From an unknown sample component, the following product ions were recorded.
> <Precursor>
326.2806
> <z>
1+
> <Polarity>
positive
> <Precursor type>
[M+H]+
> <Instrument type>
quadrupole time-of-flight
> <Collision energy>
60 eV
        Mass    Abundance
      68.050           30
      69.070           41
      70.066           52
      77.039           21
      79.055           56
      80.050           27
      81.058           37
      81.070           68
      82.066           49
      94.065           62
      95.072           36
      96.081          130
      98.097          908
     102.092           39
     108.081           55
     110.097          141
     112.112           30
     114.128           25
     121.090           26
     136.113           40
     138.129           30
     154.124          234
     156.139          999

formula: C18H35N3O2
groups: amide; alcohol; secondary amine; tertiary amine; piperidine
smiles: CCC1CCCCN1C(=O)CNCC1CCN(CC(C)O)CC1
